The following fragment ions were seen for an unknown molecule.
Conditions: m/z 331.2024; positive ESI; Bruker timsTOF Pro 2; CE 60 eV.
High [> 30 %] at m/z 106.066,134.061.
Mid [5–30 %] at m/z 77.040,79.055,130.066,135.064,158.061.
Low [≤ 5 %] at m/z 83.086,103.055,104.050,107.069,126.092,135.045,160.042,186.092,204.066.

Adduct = [M+H]+
Neutral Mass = 330.1943
Diagnostic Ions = 77.040 = phenyl
Formula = C19H26N2O3
Rdbe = 8
Groups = amide; alcohol; benzene ring; piperidine
Smiles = c1c(C(=O)N2CCC(C)CC2)ccc(NC(=O)C2(O)CCC2)c1C
